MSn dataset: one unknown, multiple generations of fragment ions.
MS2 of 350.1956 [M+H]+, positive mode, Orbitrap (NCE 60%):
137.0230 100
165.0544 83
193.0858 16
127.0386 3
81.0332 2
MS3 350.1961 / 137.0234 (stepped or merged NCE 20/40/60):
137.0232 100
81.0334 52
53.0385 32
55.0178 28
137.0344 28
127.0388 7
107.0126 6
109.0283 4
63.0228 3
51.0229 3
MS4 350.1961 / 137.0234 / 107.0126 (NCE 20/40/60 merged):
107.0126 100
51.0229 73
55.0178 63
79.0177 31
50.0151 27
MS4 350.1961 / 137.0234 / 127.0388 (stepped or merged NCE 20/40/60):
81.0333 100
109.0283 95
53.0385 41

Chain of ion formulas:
C19H28NO5+, minus C12H23NO2 gives C7H5O3+, minus CH2O gives C6H3O2+
formula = C19H27NO5
smiles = CCOC(=O)C1CCCN(C(=O)c2ccc(OCC)c(OCC)c2)C1
